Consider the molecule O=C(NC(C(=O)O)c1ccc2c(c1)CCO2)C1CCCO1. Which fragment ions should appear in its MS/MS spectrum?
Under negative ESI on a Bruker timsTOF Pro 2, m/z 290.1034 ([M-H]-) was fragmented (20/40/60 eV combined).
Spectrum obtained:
dominant [> 30 %]: 218.082 246.114
intermediate [5–30 %]: 146.061 216.102
minor [≤ 5 %]: 174.055 190.089
CCS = 174.8
